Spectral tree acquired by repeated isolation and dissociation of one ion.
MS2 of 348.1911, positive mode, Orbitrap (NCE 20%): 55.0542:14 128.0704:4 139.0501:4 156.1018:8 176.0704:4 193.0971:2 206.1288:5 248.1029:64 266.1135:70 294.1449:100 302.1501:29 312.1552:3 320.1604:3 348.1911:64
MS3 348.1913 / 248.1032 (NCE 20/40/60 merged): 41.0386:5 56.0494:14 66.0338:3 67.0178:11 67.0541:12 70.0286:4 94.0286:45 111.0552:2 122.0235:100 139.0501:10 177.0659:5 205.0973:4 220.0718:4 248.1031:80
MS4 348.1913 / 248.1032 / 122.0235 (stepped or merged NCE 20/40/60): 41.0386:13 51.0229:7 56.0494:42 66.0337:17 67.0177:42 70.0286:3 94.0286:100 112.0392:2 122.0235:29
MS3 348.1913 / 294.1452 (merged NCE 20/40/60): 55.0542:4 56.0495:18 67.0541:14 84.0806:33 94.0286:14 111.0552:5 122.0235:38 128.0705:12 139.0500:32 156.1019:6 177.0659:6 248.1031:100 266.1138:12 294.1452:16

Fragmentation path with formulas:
C18H26N3O4+, minus C6H12O gives C12H14N3O3+, minus C6H10N2O gives C6H4NO2+
C18H26N3O4+, minus C4H6 gives C14H20N3O4+
{"adduct": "[M+H]+", "formula": "C18H25N3O4", "smiles": "CCOC(=O)N1CCC(NC(=O)c2ccnc(OCC3CC3)c2)CC1"}
